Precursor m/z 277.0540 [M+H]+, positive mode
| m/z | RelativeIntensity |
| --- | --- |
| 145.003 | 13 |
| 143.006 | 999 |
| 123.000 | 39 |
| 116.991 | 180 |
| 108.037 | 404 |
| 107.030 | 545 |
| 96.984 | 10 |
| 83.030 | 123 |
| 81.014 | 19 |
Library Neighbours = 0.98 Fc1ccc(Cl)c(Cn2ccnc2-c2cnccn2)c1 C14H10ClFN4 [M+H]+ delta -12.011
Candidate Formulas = C6H12Cl2F2N6 (-0.5 ppm), C14H10ClFN2O (+0.6 ppm), C10H12O9 (-5.1 ppm); 47 CHNOPSFCl formulas within 10 ppm
Formula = C14H10ClFN2O
Groups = nitrile; benzene ring; pyridine; aryl fluoride; aryl chloride
Smiles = Cc1ccn(Cc2ccc(F)cc2Cl)c(=O)c1C#N
Name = 1-[(2-chloro-4-fluorophenyl)methyl]-4-methyl-2-oxo-1,2-dihydropyridine-3-carbonitrile
Instrument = Bruker timsTOF Pro 2
Collision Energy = 60 eV
Ccs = 158.8
